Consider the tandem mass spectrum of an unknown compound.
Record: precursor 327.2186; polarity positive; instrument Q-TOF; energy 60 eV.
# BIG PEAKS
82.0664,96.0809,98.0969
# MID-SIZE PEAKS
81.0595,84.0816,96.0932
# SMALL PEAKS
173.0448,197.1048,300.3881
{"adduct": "[M+H-H2O]+", "precursor_ion": "C19H27N4O+", "fragments": "98.0969 C6H12N+; 96.0809 C6H10N+; 82.0664 C5H8N+", "formula": "C19H28N4O2", "smiles": "c1cccc(NC(=O)CN2CCC(CN(C)C)C2)c1C(=O)NC1CC1", "name": "N-cyclopropyl-2-(2-{3-[(dimethylamino)methyl]pyrrolidin-1-yl}acetamido)benzamide"}
